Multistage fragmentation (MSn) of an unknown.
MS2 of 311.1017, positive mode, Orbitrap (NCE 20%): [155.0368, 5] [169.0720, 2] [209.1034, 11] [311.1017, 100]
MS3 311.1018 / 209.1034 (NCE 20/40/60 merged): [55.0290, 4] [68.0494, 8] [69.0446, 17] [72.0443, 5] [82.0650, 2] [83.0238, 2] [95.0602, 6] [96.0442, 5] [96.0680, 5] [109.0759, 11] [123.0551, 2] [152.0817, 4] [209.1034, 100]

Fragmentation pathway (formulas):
C12H16ClN6O2+, minus C3H3ClN2 gives C9H13N4O2+
ADDUCT: [M+H]+
FORMULA: C12H15ClN6O2
NAME: 2-{3-[(4-chloro-1H-pyrazol-1-yl)methyl]azetidin-1-yl}-4,6-dimethoxy-1,3,5-triazine
SMILES: COc1nc(OC)nc(N2CC(Cn3cc(Cl)cn3)C2)n1
